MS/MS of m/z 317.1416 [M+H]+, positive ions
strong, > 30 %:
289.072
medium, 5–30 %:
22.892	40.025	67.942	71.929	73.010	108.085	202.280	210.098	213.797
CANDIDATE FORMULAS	C16H17FN4O2 (+2.4 ppm), C12H25FO6S (-4.0 ppm), C12H23ClF2N2O3 (-7.0 ppm), C11H24O10 (-8.3 ppm); 47 CHNOPSFCl formulas within 10 ppm
FORMULA	C16H17FN4O2
RDBE	10
GROUPS	carboxylic acid, tertiary amine, benzene ring, piperazine, aryl fluoride
SMILES	O=C(O)C(c1ccccc1F)N1CCN(c2cnccn2)CC1
INSTRUMENT	Bruker timsTOF Pro 2
COLLISION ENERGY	stepped 20/40/60 eV
CCS	169.6
